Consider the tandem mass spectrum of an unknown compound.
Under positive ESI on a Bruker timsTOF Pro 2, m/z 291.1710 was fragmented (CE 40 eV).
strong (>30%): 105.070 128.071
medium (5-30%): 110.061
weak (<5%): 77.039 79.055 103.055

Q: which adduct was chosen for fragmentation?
[M+H]+
Monoisotopic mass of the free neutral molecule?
290.1630
What's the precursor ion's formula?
C16H23N2O3+
Which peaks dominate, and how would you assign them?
128.071 C6H10NO2+, 110.061 C6H8NO+, 105.070 C8H9+
Can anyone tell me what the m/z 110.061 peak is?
C6H8NO+
m/z 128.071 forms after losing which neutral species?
C10H13NO
Substructure-indicative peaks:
77.039 = phenyl
Formula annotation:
C16H22N2O3
What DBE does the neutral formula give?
7
Annotated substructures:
carboxylic acid; amide; tertiary amine; benzene ring; pyrrolidine
Can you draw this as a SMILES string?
c1(C(C)N(C)C(=O)CN2CCC(C(=O)O)C2)ccccc1
